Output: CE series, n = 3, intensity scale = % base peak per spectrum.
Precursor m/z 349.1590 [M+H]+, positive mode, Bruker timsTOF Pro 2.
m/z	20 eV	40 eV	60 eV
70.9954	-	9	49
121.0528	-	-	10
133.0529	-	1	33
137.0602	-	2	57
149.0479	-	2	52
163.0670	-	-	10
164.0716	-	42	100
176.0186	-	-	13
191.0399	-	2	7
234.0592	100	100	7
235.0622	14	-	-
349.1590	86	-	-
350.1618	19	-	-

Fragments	234.0592 C12H12NO2S+; 176.0186 C9H6NOS+; 137.0602 C8H9O2+
Formula	C18H24N2O3S
Smiles	COc1ccc(-c2nc(CN3CC(C)OCC3C)cs2)c(OC)c1
Name	4-{[2-(2,4-dimethoxyphenyl)-1,3-thiazol-4-yl]methyl}-2,5-dimethylmorpholine
